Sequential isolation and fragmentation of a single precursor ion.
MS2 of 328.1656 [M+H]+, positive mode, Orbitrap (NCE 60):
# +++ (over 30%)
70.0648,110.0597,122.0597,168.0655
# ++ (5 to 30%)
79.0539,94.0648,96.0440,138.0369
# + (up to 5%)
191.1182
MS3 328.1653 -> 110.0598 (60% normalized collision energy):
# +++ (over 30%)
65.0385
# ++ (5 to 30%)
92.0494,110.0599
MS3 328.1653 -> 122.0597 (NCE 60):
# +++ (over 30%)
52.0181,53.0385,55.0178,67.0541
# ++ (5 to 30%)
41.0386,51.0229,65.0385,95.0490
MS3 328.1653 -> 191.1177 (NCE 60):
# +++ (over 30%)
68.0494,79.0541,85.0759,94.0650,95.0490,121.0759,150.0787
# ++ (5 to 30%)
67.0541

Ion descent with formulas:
C18H22N3O3+ -(C12H14N2O2)-> C6H8NO+
C18H22N3O3+ -(C11H14N2O2)-> C7H8NO+
C18H22N3O3+ -(C7H7NO2)-> C11H15N2O+
{"formula": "C18H21N3O3", "smiles": "Cc1ccc(OC2CCN(C(=O)c3noc4c3CCCC4)C2)nc1"}
